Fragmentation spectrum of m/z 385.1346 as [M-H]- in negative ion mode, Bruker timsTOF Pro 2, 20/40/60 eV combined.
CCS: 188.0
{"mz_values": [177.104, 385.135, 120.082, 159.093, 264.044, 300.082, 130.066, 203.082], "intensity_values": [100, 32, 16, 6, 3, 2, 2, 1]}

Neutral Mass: 386.1413
Precursor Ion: C19H21N4O3S-
Fragments: 177.104 C10H13N2O-; 159.093 C10H11N2-; 120.082 C8H10N-
Formula: C19H22N4O3S
Rdbe: 11
Groups: amide; lactam; benzene ring; thiazole
Name: N-{[(2-ethylphenyl)carbamoyl]methyl}-2-[2-(2-oxopyrrolidin-1-yl)-1,3-thiazol-4-yl]acetamide
Smiles: CCc1ccccc1NC(=O)CNC(=O)Cc1csc(N2CCCC2=O)n1
